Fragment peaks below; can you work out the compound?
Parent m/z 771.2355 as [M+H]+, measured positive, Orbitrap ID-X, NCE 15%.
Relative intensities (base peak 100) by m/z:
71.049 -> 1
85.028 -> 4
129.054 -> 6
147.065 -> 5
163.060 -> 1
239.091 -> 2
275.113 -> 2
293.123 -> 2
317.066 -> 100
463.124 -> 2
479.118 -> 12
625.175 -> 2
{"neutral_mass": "770.2269", "precursor_ion": "C34H43O20+", "fragments": "479.118 C22H23O12+, 317.066 C16H13O7+, 147.065 C6H11O4+, 129.054 C6H9O3+, 85.028 C4H5O2+", "formula": "C34H42O20", "rdbe": "14", "class": "Phenylpropanoids and polyketides > Flavonoids > Flavonoid glycosides", "np_class": "Shikimates and Phenylpropanoids; Flavonoids; Flavonols", "groups": "phenol, alcohol, methoxy, glycoside, benzene ring", "name": "Typhaneoside", "smiles": "COc1cc(-c2oc3cc(O)cc(O)c3c(=O)c2OC2OC(COC3OC(C)C(O)C(O)C3O)C(O)C(O)C2OC2OC(C)C(O)C(O)C2O)ccc1O"}
